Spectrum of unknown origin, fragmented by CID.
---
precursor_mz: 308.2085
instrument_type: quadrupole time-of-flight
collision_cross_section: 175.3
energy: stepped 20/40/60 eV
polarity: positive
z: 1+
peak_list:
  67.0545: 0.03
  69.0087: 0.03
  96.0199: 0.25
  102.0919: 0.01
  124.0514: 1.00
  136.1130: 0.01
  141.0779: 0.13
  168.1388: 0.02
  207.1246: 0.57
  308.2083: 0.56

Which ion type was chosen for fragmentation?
[M+H]+
Elemental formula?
C15H25N5O2
2D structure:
CCn1ncc(C(=O)NC2CCCC2N2CCC(OC)C2)n1
